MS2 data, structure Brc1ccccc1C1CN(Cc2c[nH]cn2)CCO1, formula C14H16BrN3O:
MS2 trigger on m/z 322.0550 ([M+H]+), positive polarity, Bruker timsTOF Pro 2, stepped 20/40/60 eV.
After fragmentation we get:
(81.046,56%) [C4H5N2+];
(103.055,2%) [C8H7+];
(104.063,3%) [C8H8+];
(118.066,7%);
(119.073,6%);
(128.063,2%) [C10H8+];
(130.066,15%) [C9H8N+];
(132.081,3%) [C9H10N+];
(144.081,6%) [C10H10N+];
(145.089,4%) [C10H11N+];
(168.965,4%) [C7H6Br+];
(169.077,2%);
(196.983,2%) [C8H8BrN+];
(197.992,5%) [C8H9BrN+];
(224.008,5%) [C10H11BrN+];
(242.018,100%) [C10H13BrNO+];
(322.056,62%) [C14H17BrN3O+]
Ion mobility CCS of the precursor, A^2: 163.6
